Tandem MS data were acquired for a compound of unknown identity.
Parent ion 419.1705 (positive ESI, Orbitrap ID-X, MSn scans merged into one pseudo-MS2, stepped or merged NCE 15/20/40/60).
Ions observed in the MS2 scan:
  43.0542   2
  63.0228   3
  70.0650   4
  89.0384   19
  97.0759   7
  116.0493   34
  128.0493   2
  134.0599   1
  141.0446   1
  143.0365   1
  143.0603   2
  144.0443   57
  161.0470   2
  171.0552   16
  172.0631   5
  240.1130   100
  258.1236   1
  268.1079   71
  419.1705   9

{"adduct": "[M+H]+", "precursor_ion": "C23H23N4O4+", "formula": "C23H22N4O4", "rdbe": "15", "smiles": "c1cc(NC(=O)Cn2c(-c3nnc(CCC)o3)cc3ccccc32)cc2c1OCCO2"}
